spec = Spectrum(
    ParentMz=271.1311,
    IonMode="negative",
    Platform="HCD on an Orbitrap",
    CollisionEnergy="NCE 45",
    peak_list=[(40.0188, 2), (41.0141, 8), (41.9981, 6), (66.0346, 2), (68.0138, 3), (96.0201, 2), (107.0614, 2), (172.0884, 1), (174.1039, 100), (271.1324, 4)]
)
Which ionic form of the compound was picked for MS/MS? [M-H]-. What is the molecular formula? C13H16N6O. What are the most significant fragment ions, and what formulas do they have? 174.1039 C10H12N3-; 41.9981 CNO-. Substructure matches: pyrimidine. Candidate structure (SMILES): O=c1[nH]nc(CNc2nc(C3CC3)nc3c2CCC3)[nH]1.
